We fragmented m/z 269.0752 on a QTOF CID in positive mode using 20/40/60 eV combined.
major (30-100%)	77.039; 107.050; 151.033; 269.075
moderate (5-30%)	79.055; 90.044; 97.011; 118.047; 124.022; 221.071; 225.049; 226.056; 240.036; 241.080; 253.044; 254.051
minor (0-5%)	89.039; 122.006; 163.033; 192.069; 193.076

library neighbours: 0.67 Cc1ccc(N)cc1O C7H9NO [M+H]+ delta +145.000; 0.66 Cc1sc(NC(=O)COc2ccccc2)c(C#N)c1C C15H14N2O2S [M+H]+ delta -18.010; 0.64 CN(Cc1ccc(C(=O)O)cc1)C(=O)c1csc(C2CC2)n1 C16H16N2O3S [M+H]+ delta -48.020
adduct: [M+H-CH3OH]+
candidate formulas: C11H11F3N6O (-1.7 ppm), C13H14F6O (-2.5 ppm), C16H16N2O2S (+3.0 ppm), C15H21ClO2S (-3.1 ppm); 47 CHNOPSFCl formulas within 10 ppm
formula: C16H16N2O2S
fragments: 254.051 C14H10N2OS+, 253.044 C14H9N2OS+, 241.080 C14H13N2S+, 151.033 C7H7N2S+, 124.022 C6H6NS+, 107.050 C7H7O+, 79.055 C6H7+, 77.039 C6H5+
diagnostic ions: 77.039 = phenyl
smiles: COC(C(=O)Nc1sc(CC)cc1C#N)c1ccccc1
